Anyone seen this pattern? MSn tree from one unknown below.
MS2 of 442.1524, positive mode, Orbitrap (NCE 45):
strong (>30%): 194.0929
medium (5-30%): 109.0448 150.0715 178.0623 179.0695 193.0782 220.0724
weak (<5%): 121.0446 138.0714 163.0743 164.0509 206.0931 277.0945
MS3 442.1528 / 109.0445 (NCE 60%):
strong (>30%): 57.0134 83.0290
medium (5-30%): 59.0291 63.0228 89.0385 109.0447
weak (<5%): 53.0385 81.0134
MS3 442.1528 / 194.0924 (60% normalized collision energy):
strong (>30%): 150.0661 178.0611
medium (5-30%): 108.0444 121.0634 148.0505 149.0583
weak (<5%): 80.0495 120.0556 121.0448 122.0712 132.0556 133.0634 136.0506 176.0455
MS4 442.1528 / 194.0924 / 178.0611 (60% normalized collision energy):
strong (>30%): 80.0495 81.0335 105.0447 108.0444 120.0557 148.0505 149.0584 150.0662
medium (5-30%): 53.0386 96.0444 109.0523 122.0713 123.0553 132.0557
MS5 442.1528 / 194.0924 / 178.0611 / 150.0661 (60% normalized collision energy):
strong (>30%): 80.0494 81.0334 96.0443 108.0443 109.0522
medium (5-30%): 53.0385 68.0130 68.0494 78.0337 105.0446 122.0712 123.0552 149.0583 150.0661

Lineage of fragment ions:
C21H21FN5O5+, minus C14H15N5O5 gives C7H6F+
C21H21FN5O5+, minus C12H9FN2O3 gives C9H12N3O2+, minus CH4 gives C8H8N3O2+, minus CO gives C7H8N3O+
Adduct: [M+H]+
Formula: C21H20FN5O5
Smiles: COc1cc2nc(NC(=O)CN3C(=O)NC(C)(c4ccc(F)cc4)C3=O)[nH]c2cc1OC
